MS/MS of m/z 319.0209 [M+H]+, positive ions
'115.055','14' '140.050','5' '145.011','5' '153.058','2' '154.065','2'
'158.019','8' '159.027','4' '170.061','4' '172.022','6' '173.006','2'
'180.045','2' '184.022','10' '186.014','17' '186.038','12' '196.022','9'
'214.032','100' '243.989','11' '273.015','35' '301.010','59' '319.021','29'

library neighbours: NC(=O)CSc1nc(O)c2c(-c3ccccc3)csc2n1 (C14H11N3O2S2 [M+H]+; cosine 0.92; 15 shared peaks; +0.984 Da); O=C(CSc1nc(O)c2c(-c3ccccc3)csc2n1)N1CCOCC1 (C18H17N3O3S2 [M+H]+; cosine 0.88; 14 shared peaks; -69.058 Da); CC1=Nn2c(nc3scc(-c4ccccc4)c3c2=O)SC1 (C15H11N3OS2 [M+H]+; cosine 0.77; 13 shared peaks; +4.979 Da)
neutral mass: 318.0133
formula: C14H10N2O3S2
fragments: 301.010 C14H9N2O2S2+; 273.015 C13H9N2OS2+; 243.989 C12H6NOS2+; 196.022 C12H6NS+
smiles: O=C(O)CSc1nc(O)c2c(-c3ccccc3)csc2n1
instrument: Bruker timsTOF Pro 2
collision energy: 20/40/60 eV combined
ccs: 167.8
